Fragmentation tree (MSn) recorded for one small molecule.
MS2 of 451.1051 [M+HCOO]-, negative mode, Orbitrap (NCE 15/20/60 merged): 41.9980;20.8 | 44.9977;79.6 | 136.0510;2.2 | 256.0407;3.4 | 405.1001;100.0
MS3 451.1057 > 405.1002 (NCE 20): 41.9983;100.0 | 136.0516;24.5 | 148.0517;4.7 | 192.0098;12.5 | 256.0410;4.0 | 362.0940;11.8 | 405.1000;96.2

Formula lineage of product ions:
C20H18F3N4O3S- -(CH2O2)-> C19H16F3N4OS-
Q: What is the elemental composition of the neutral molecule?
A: C19H17F3N4OS
Q: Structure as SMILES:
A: NC(=O)c1cnccc1N1CCC(c2nc3cc(C(F)(F)F)ccc3s2)CC1
